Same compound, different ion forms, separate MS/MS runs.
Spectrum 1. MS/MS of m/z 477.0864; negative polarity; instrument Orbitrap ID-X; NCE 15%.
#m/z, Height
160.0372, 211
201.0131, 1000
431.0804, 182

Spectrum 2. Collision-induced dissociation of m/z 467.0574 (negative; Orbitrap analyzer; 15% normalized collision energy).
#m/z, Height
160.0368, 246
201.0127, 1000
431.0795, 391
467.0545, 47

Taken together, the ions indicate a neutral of 432.0882 from 477.0864 as [M+HCOO]-; 432.0880 from 467.0574 as [M+Cl]-.
- Which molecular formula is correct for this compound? C17H16F4N4O3S
- Peak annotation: from the [M+HCOO]- precursor, 431.0804 C17H15F4N4O3S-
- Suggested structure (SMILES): CN1c2ccc(F)cc2N(CCNC(=O)Nc2ccccc2C(F)(F)F)S1(=O)=O
